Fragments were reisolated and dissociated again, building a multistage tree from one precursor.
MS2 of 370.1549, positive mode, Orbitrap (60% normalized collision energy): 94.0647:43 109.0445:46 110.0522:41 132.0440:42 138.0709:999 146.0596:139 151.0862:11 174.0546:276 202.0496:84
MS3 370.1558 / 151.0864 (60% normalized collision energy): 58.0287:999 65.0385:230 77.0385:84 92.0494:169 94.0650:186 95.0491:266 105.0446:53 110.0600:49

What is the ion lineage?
C20H21FN3O3+, minus C12H10FNO2 gives C8H11N2O+
Adduct	[M+H]+
Formula	C20H20FN3O3
Smiles	CNC(=O)c1cccc(NC(=O)C2CC(=O)N(c3ccc(F)c(C)c3)C2)c1
